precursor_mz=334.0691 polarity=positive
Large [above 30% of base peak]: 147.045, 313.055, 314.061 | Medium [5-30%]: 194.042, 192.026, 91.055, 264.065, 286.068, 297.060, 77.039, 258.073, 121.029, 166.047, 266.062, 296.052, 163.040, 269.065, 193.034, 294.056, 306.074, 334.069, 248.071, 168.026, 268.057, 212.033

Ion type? [M+H]+
Enter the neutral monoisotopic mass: 333.0613
Q: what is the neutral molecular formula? C17H10F3NO3
Can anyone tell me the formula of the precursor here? C17H11F3NO3+
Key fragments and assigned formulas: 314.061 C17H10F2NO3+; 313.055 C17H9F2NO3+; 264.065 C16H10NO3+
Diagnostic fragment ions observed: 77.039 = phenyl
Structure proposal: c1ccc(C(F)(F)F)cc1NC(=O)c1cc(=O)c2ccccc2o1
Name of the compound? 4-oxo-N-[3-(trifluoromethyl)phenyl]-4H-chromene-2-carboxamide
Instrument: Bruker timsTOF Pro 2
Energy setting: 40 eV
Collision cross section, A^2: 177.4
